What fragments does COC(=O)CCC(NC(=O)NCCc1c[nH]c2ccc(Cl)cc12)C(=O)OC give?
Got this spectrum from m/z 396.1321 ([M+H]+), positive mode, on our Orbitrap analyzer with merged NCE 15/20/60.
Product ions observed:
# Tall (30-100%)
176.0918 [C7H14NO4+]	84.0441 [C4H6NO+]
# Medium (5-30%)
144.0655 [C6H10NO3+]	116.0704 [C5H10NO2+]	56.0492 [C3H6N+]	178.0419 [C10H9ClN+]	143.0728 [C10H9N+]
# Short (0-5%)
158.0812 [C7H12NO3+]	159.0651 [C7H11O4+]	179.0454 [C8H7N2O3+]	221.0478 [C11H10ClN2O+]	98.0598 [C5H8NO+]	174.0749
